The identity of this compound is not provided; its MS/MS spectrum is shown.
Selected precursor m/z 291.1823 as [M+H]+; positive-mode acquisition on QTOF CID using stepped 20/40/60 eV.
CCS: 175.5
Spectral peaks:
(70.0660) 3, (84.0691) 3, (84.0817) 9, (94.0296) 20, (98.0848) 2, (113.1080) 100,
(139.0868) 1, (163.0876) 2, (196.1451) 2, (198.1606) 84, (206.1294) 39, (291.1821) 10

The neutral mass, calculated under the [M+H]+ assumption, is 291.1823 - 1.0073 = 290.1750 Da.
Taking C15H22N4O2 from the 12 candidates at 10 ppm (+2.6 ppm error, RDBE 7).
Fragment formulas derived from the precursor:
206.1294 C11H16N3O+, loss of C4H7NO
198.1606 C10H20N3O+, loss of C5H3NO
113.1080 C6H13N2+, loss of C9H10N2O2
94.0296 C5H4NO+, loss of C10H19N3O
84.0817 C5H10N+, loss of C10H13N3O2
Fragment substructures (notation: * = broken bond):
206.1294 *C(C)N1CCN(C(=O)c2ccc[nH]2)CC1
198.1606 *N1CCN(C(C)C(=O)NC2CC2)CC1
113.1080 *C(C)N1CCN(*)CC1
94.0296 *C(=O)c1ccc[nH]1
Annotation: CC(C(=O)NC1CC1)N1CCN(C(=O)c2ccc[nH]2)CC1, C15H22N4O2
